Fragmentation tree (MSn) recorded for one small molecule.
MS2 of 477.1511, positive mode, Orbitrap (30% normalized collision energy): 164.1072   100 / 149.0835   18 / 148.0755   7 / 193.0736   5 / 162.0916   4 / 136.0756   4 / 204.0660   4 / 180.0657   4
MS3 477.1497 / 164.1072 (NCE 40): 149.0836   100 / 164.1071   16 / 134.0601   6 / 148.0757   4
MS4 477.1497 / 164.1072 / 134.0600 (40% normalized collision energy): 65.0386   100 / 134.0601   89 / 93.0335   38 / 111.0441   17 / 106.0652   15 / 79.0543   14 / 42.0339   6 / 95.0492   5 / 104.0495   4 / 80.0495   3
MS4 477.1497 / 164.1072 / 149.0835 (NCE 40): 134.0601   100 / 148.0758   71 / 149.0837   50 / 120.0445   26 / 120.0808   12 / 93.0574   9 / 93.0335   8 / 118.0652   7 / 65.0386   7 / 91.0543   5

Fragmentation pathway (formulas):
C22H25N2O10+, minus C12H11NO9 gives C10H14NO+, minus C2H6 gives C8H8NO+
C22H25N2O10+, minus C12H11NO9 gives C10H14NO+, minus CH3 gives C9H11NO+
1. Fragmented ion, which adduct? [M+H]+
2. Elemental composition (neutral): C22H24N2O10
3. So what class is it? Tetracarboxylic acids and derivatives
4. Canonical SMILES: O=C(O)CN(CC(=O)O)c1ccccc1OCCOc1ccccc1N(CC(=O)O)CC(=O)O
5. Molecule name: BAPTA
